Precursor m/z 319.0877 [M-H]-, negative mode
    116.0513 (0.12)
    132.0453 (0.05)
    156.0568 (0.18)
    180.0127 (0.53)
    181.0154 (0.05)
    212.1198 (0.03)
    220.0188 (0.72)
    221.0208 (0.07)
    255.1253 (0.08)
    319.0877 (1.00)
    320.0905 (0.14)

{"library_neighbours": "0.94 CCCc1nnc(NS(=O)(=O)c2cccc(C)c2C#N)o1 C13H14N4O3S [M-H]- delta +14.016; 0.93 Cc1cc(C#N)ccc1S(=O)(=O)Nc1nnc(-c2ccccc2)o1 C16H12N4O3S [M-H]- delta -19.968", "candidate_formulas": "C7H22ClN6O2PS (-0.4 ppm), C14H16N4O3S (+2.1 ppm), C9H11F3N8O2 (-2.3 ppm), C10H15F2N6O2P (-3.9 ppm), C15H17N2O4P (+7.4 ppm); 74 CHNOPSFCl formulas within 10 ppm", "formula": "C14H16N4O3S", "fragments": "220.0188 C9H6N3O2S-; 180.0127 C8H6NO2S-; 116.0513 C8H6N-", "rdbe": "9", "groups": "nitrile, sulfonamide, benzene ring", "smiles": "Cc1cccc(S(=O)(=O)Nc2nnc(CC(C)C)o2)c1C#N", "instrument": "Bruker timsTOF Pro 2", "collision_energy": "20 eV", "ccs": "174.8"}
